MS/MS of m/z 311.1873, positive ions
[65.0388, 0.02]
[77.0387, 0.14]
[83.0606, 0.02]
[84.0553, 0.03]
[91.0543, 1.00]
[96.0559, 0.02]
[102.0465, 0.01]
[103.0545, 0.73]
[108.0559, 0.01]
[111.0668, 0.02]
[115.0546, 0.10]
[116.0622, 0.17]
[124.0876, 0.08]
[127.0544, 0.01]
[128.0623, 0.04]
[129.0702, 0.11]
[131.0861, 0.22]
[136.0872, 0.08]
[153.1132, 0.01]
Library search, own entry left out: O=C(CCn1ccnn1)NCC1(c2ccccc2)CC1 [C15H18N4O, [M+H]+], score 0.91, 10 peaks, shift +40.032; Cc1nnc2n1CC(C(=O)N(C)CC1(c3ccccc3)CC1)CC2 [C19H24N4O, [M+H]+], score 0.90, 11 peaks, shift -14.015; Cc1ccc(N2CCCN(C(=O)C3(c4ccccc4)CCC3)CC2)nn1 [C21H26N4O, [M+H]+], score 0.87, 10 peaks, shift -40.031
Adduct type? [M+H]+
What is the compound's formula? C18H22N4O
Formula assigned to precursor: C18H23N4O+
Product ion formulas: 131.0861 C10H11+; 116.0622 C9H8+; 103.0545 C8H7+; 91.0543 C7H7+; 77.0387 C6H5+
What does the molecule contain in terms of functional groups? amide, benzene ring
Report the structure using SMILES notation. O=C(NCCc1nncn1C1CC1)C1(c2ccccc2)CCC1
MS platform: Bruker timsTOF Pro 2
Collision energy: 60 eV
CCS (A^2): 176.7
